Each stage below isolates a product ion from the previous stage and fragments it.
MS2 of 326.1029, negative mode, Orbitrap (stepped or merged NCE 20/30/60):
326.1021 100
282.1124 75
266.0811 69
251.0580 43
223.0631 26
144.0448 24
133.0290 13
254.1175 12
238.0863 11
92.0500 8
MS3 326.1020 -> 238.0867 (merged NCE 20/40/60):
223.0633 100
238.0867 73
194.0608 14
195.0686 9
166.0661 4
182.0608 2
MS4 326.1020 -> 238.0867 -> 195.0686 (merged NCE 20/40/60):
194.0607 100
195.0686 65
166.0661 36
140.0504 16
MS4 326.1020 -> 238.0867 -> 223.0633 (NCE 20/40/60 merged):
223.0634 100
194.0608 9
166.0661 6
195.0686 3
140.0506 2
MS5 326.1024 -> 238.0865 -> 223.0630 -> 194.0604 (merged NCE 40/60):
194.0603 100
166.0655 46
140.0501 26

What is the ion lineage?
C18H16NO5- -(C3H4O3)-> C15H12NO2- -(C2H3O)-> C13H9NO-
C18H16NO5- -(C3H4O3)-> C15H12NO2- -(CH3)-> C14H9NO2- -(CHO)-> C13H8NO-
- What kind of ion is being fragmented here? [M-H]-
- Which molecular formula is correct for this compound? C18H17NO5
- Name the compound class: Cinnamic acids and derivatives / Cinnamic acid amides
- What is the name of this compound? tranilast
- Canonical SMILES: COc1ccc(C=CC(=O)Nc2ccccc2C(=O)O)cc1OC
